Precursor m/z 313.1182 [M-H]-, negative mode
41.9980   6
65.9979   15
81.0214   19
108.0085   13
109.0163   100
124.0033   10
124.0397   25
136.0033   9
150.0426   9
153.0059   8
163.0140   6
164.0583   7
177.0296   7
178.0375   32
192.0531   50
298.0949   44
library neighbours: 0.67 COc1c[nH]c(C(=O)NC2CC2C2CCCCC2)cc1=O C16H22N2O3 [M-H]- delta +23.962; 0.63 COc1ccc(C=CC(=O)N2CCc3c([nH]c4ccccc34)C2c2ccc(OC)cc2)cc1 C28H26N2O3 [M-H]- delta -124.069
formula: C17H18N2O4
groups: amide; methoxy; benzene ring; pyridine; morpholine
smiles: COc1c[nH]c(C(=O)N2CCOC(c3ccccc3)C2)cc1=O
instrument: Orbitrap ID-X
collision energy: NCE 60
